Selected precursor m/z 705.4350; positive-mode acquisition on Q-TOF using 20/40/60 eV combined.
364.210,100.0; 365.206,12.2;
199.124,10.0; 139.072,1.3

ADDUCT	[2M+Na]+
NEUTRAL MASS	341.2216
FORMULA	C19H27N5O
FRAGMENTS	364.210 C19H27N5NaO+
SMILES	CCn1nc(C)c(NC(=O)NC2CCN(C)C2c2ccccc2)c1C
NAME	3-(1-ethyl-3,5-dimethyl-1H-pyrazol-4-yl)-1-(1-methyl-2-phenylpyrrolidin-3-yl)urea
